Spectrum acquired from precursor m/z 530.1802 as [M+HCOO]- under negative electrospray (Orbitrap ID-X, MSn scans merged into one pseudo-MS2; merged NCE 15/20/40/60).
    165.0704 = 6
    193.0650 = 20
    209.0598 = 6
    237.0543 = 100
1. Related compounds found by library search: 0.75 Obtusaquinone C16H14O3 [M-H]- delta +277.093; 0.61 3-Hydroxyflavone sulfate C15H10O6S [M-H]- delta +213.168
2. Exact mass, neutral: 485.1838
3. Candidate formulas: C25H29ClFN5S (+0.8 ppm), C29H27NO6 (-3.8 ppm), C22H35ClF3NOS2 (+4.0 ppm), C20H29FN5O6P (-4.0 ppm), C15H29FN7O8P (+4.3 ppm); 137 CHNOPSFCl formulas within 5 ppm
4. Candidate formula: C29H27NO6
5. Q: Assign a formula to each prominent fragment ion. 237.0543 C15H9O3-, 209.0598 C14H9O2-, 193.0650 C14H9O-
6. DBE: 17
7. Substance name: EiM07-30168
8. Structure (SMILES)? c1ccccc1CC(NC(=O)COc1ccc2c(-c3ccccc3)cc(=O)oc2c1)C(=O)OC(C)C
